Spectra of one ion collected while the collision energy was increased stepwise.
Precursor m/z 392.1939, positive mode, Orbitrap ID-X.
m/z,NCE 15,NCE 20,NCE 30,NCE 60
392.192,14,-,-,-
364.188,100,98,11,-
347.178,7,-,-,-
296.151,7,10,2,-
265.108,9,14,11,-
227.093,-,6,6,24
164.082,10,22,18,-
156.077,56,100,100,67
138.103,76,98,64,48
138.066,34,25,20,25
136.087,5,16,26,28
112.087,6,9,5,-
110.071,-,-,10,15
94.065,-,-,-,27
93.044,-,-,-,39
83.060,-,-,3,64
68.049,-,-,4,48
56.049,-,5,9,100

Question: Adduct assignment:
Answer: [M+H]+
Question: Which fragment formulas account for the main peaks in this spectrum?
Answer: 265.108 C15H13N4O+, 227.093 C12H11N4O+, 110.071 C5H8N3+, 94.065 C6H8N+, 93.044 C5H5N2+, 83.060 C4H7N2+, 68.049 C4H6N+, 56.049 C3H6N+
Question: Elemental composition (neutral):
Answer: C19H21N9O
Question: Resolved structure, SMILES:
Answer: CC1=C(C(=O)Nc2cccc(-c3n[nH]c(C4CC4)n3)c2)C(C)n2nnnc2N1C
